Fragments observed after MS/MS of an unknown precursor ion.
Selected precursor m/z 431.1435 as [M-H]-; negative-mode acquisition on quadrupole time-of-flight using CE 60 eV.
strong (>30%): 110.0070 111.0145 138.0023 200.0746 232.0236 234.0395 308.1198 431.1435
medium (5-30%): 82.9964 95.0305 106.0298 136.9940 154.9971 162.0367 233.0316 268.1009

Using [M-H]-, the arithmetic 431.1435 + 1.0073 gives 432.1508 Da for M.
Elemental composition C22H25FN2O4S (-2.6 ppm, RDBE 11), picked from 219 formulas within 10 ppm.
So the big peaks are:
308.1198 C15H20N2O3S-, loss of C7H4FO
234.0395 C12H9FNOS-, loss of C10H15NO3
232.0236 C12H7FNOS-, loss of C10H17NO3
138.0023 C6H4NOS-, loss of C16H20FNO3
110.0070 C5H4NS-, loss of C17H20FNO4
Annotated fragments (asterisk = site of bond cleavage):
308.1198 *Nc1cc(C)c(C(=O)N2CC(C)OC3(CCOCC3)C2)s1
234.0395 *c1sc(NC(=O)c2cccc(F)c2)cc1C
232.0236 *c1sc(NC(=O)c2cccc(F)c2)cc1C
110.0070 *Nc1cc(C)c(*)s1
The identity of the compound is Cc1cc(NC(=O)c2cccc(F)c2)sc1C(=O)N1CC(C)OC2(CCOCC2)C1, formula C22H25FN2O4S.
